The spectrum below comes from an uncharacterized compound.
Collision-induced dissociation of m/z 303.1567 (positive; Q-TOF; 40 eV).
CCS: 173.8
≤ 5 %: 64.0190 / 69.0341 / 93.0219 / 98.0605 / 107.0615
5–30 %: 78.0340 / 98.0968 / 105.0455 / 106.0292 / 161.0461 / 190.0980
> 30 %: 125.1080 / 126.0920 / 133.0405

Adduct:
[M+H]+
Which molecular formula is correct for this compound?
C14H18N6O2
What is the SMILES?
CC(CN1CCCC1=O)NC(=O)c1cnc2c(c1)nnn2C
